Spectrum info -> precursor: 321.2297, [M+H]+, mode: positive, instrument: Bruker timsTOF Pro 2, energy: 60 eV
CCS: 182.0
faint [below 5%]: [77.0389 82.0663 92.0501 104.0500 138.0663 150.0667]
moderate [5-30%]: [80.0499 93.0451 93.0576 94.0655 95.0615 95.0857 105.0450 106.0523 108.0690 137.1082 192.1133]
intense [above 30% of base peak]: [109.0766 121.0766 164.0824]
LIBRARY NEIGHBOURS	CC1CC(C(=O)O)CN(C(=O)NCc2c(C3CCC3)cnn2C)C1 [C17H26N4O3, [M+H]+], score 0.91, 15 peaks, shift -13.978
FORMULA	C17H28N4O2
PRECURSOR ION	C17H29N4O2+
FRAGMENTS	164.0824 C8H10N3O+, 121.0766 C7H9N2+, 109.0766 C6H9N2+
SMILES	CC1CN(C(=O)NCc2c(C3CCC3)cnn2C)CC1(C)CO
NAME	N-[(4-cyclobutyl-1-methyl-1H-pyrazol-5-yl)methyl]-3-(hydroxymethyl)-3,4-dimethylpyrrolidine-1-carboxamide
